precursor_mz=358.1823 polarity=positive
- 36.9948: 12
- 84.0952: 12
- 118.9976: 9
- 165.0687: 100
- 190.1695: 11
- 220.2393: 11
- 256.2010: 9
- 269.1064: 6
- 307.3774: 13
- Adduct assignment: [M+H]+
- Candidate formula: C21H27NO2S
- Compound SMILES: Cc1ccc(C(NC2CCCCC2)c2cccc(S(C)(=O)=O)c2)cc1
- Instrument: Bruker timsTOF Pro 2
- Which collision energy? 60 eV
- CCS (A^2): 260.9
